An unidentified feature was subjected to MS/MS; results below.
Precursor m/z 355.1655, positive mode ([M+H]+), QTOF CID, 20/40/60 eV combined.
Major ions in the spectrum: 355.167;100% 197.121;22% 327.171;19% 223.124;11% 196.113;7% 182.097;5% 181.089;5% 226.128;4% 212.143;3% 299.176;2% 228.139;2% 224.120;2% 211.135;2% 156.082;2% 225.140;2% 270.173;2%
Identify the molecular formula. C20H22N2O4
Structural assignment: C1(c2cc(C(=O)N3CCOC(C(=O)O)C3)c3cc(C)cc(C)c3n2)CC1
Exam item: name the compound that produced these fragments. 4-(2-cyclopropyl-6,8-dimethylquinoline-4-carbonyl)morpholine-2-carboxylic acid
